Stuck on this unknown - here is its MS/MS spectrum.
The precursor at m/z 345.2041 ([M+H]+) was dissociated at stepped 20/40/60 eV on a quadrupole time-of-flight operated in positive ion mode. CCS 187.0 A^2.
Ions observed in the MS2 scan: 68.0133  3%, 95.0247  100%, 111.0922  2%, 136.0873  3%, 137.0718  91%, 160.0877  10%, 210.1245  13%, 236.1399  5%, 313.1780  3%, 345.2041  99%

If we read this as [M+H]+, the neutral should be 345.2041 - 1.0073 = 344.1968 Da.
Accurate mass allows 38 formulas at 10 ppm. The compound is C17H24N6O2 (+2.2 ppm, 9 rings plus double bonds).
Diagnostic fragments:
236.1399 C12H18N3O2+, loss of C5H7N3
210.1245 C10H16N3O2+, loss of C7H9N3
160.0877 C9H10N3+, loss of C8H15N3O2
137.0718 C7H9N2O+, loss of C10H16N4O
95.0247 C4H3N2O+, loss of C13H22N4O
Structural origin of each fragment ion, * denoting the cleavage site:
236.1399 *C1CC(OC)CN1C(=O)c1cn(C(C)C)cn1
210.1245 *C(CN(*)C(=O)c1cn(C(C)C)cn1)OC
137.0718 *C(=O)c1cn(C(C)C)cn1
95.0247 *C(=O)c1cn(*)cn1
Solution: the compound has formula C17H24N6O2 and SMILES CC(C)n1cnc(C(=O)N2CC(OC)CC2c2nc(C3CC3)n[nH]2)c1.
